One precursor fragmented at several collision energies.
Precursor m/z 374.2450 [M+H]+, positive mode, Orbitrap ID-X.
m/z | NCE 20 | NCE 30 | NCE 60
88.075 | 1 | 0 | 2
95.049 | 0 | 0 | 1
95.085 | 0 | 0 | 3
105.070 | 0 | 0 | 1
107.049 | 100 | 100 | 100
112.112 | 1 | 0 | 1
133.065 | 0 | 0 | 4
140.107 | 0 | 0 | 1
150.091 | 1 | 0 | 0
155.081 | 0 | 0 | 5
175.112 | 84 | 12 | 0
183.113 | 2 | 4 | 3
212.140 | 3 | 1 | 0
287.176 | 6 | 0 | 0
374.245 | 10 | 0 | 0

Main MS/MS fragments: 175.112 C12H15O+; 107.049 C7H7O+. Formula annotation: C21H31N3O3. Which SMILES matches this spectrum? O=C(NCc1ccc(OC2CCCC2)cc1)N1CCC(N2CCOCC2)C1.
